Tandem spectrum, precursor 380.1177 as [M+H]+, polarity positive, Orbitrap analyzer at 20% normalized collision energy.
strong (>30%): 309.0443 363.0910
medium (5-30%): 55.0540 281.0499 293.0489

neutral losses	H3N (ammonia) to 363.0910
formula	C19H17N5O2S
smiles	N#Cc1c(N)nc(SCC(N)=O)c(C#N)c1-c1ccc(OCC2CC2)cc1
name	BAY 60-6583
